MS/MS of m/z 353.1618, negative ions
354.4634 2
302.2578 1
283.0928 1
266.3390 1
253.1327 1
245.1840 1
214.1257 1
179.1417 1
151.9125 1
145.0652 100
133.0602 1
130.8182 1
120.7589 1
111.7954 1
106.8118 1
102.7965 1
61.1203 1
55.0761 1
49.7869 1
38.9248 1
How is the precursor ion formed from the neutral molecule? [M-H]-. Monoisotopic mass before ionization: 354.1692. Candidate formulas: C19H22N4O3 (-0.3 ppm), C9H23ClF4N8 (+5.8 ppm), C19H27FO3S (+7.3 ppm); 52 CHNOPSFCl formulas within 10 ppm. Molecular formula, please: C19H22N4O3. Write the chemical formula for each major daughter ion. 145.0652 C10H9O-. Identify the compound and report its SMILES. [nH]1ncnc1C1CCOC1CN(C)C(=O)c1cc2cc(C)c(C)cc2o1. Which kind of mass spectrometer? Bruker timsTOF Pro 2. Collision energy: 60 eV. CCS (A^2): 196.1.
